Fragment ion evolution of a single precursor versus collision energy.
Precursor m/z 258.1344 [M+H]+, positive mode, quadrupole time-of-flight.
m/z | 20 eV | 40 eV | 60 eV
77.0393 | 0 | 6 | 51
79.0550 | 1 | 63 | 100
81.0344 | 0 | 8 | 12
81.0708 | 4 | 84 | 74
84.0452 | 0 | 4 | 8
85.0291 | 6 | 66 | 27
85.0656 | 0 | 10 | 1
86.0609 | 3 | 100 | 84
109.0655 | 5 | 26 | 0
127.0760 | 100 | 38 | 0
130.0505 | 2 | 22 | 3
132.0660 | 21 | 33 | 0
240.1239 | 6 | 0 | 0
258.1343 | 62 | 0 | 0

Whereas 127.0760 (C7H11O2+) is the most intense fragment under gentle conditions, 79.0550 (C6H7+) prevails under harsh ones.
- Major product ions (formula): 132.0660 C5H10NO3+, 130.0505 C5H8NO3+, 127.0760 C7H11O2+, 109.0655 C7H9O+, 86.0609 C4H8NO+, 85.0291 C4H5O2+, 81.0708 C6H9+, 81.0344 C5H5O+
- What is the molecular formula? C12H19NO5
- Name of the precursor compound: 4-[3-(oxolan-2-yl)propanoyl]morpholine-2-carboxylic acid
- Structure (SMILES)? O=C(O)C1CN(C(=O)CCC2CCCO2)CCO1
